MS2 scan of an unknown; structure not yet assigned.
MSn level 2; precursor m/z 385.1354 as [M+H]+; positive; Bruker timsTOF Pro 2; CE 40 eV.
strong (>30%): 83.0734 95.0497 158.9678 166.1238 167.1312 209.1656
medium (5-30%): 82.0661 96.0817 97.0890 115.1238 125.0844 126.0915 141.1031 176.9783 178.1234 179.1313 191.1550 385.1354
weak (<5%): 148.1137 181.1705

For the [M+H]+ case the neutral comes to 385.1354 - 1.0073 = 384.1281 Da.
Mass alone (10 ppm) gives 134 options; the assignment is C18H25ClN2O3S, error +1.8 ppm, RDBE 7.
Product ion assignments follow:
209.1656 C12H21N2O+, loss of C6H5ClO2S
166.1238 C10H16NO+, loss of C8H10ClNO2S
158.9678 C6H4ClOS+, loss of C12H22N2O2
95.0497 C6H7O+, loss of C12H19ClN2O2S
83.0734 C5H9N+, loss of C13H17ClNO3S
Q: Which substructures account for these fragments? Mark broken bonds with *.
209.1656 *C1(C(=O)N2CCC(CNC)C2)CCCC1
166.1238 *C1CCN(C(=O)C2(*)CCCC2)C1
95.0497 *C(=O)C1(*)CCCC1
83.0734 *CC1CCN(*)C1
The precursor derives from ({1-[1-(4-chlorobenzenesulfonyl)cyclopentanecarbonyl]pyrrolidin-3-yl}methyl)(methyl)amine (C18H25ClN2O3S), SMILES C1CCCC1(C(=O)N1CCC(CNC)C1)S(=O)(=O)c1ccc(Cl)cc1.
Stereochemistry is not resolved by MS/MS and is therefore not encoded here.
